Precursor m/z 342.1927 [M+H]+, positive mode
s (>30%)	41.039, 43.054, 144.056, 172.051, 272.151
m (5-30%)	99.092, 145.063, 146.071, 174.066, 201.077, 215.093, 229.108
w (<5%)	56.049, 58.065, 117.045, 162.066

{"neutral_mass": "341.1852", "formula": "C18H23N5O2", "rdbe": "10", "smiles": "CC(C)C(=O)N1CCCN(C(=O)c2ccnc(-n3ccnc3)c2)CC1", "instrument": "Orbitrap ID-X", "collision_energy": "NCE 60"}
